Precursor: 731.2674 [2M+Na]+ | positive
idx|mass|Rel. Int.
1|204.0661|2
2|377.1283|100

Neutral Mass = 354.1380
Formula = C20H19FN2O3
Smiles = C(CN1C(=O)COc2ccccc21)C(=O)N1CCCc2ccc(F)cc21
Name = 4-[3-(7-fluoro-1,2,3,4-tetrahydroquinolin-1-yl)-3-oxopropyl]-3,4-dihydro-2H-1,4-benzoxazin-3-one
Instrument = Bruker timsTOF Pro 2
Collision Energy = 40 eV
Ccs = 261.6
